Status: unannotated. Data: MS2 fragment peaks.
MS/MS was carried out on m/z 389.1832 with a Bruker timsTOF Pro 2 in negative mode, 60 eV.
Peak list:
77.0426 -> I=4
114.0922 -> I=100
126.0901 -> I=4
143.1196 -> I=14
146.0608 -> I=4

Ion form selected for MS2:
[M+HCOO]-
Formula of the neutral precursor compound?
C18H24N4O3
Substance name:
N-(butan-2-yl)-3-({[(3-phenyl-1,2-oxazol-5-yl)methyl]carbamoyl}amino)propanamide
Connectivity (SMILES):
CCC(C)NC(=O)CCNC(=O)NCc1cc(-c2ccccc2)no1
